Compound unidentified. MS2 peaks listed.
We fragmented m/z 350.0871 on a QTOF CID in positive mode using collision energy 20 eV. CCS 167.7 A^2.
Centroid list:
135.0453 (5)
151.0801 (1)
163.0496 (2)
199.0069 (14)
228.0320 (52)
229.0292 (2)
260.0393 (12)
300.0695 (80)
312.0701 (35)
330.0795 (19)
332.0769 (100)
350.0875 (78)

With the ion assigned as [M+H]+, the free molecule has mass 350.0871 - 1.0073 = 349.0798.
Of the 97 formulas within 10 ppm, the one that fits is C14H17F2NO5S (+0.8 ppm, RDBE 6).
Given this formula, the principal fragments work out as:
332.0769 C14H16F2NO4S+, loss of water (H2O)
330.0795 C14H17FNO5S+, loss of hydrogen fluoride (FH)
312.0701 C14H15FNO4S+, loss of FH3O
300.0695 C13H15FNO4S+, loss of CH3FO
228.0320 C9H10NO4S+, loss of C5H8F2O
Annotation: Cc1c(C(=O)O)cccc1S(=O)(=O)N1CCC(F)(F)C(CO)C1, C14H17F2NO5S
